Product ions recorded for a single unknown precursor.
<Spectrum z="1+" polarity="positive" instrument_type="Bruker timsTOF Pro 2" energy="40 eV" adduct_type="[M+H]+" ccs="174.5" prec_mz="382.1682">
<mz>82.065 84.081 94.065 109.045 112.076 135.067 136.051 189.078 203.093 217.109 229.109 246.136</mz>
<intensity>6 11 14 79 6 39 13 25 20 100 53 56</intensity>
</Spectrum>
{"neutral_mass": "381.1601", "formula": "C20H20FN5O2", "rdbe": "13", "groups": "amide; benzene ring; piperidine; pyrimidine; aryl fluoride", "smiles": "Cc1ccnc(-c2noc(C3CCCN(C(=O)Cc4ccc(F)cc4)C3)n2)n1"}
